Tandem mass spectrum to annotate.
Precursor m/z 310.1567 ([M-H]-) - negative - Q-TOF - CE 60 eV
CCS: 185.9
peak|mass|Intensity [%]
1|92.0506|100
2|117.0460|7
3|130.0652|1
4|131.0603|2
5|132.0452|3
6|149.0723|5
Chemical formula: C18H21N3O2. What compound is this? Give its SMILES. CNC(=O)c1ccc(NC(=O)CNc2cccc(C)c2C)cc1.
